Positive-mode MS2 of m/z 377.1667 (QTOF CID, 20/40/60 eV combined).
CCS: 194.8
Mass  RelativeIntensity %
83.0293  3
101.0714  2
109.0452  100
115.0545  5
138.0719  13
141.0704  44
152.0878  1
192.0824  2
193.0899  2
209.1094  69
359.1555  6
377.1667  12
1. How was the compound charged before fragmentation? [M+H]+
2. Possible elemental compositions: C23H21FN2O2 (+1.9 ppm), C22H26ClFO2 (-3.0 ppm), C16H26FN2O5P (+8.2 ppm); 97 CHNOPSFCl formulas within 10 ppm
3. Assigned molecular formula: C23H21FN2O2
4. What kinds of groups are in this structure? amide; lactam; benzene ring; aryl fluoride
5. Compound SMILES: O=C(Cc1ccc2ccccc2c1)NC1CCN(Cc2ccc(F)cc2)C1=O
